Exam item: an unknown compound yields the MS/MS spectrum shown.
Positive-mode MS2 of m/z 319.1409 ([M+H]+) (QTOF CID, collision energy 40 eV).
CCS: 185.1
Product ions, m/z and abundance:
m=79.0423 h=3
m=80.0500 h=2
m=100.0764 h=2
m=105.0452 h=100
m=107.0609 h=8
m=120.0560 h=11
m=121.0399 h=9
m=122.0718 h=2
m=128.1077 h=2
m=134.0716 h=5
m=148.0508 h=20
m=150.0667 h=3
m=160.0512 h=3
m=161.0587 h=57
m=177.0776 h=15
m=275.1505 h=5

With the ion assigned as [M+H]+, the free molecule has mass 319.1409 - 1.0073 = 318.1336.
Of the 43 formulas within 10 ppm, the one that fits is C15H18N4O4 (+2.6 ppm, RDBE 9).
Diagnostic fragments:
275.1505 C14H19N4O2+, loss of carbon dioxide (CO2)
177.0776 C8H9N4O+, loss of C7H10O3
148.0508 C7H6N3O+, loss of C8H13NO3
134.0716 C7H8N3+, loss of C8H11NO4
120.0560 C6H6N3+, loss of C9H13NO4
Pieces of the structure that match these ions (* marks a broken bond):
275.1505 *C(C(=O)NCc1nc(-c2ccncc2)no1)C(C)(C)C
177.0776 *NCc1nc(-c2ccncc2)no1
148.0508 *c1nc(-c2ccncc2)no1
ID: CC(C)(C)C(C(=O)O)C(=O)NCc1nc(-c2ccncc2)no1  FORMULA: C15H18N4O4
